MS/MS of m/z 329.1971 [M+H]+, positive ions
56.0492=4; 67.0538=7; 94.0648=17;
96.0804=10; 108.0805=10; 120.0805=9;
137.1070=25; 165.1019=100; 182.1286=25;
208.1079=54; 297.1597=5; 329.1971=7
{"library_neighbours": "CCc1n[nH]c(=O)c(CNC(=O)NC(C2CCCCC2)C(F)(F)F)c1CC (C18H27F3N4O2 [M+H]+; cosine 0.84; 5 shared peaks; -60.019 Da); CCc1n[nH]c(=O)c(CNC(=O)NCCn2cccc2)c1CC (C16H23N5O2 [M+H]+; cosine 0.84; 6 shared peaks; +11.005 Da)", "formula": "C18H24N4O2", "groups": "urea, benzene ring, piperidine", "name": "4-(5-AMINO-4-METHYL-1,2-OXAZOL-3-YL)-N-(2-PHENYLETHYL)PIPERIDINE-1-CARBOXAMIDE", "smiles": "Cc1c(C2CCN(C(=O)NCCc3ccccc3)CC2)noc1N", "instrument": "Orbitrap ID-X", "collision_energy": "merged NCE 15/20/30/60"}
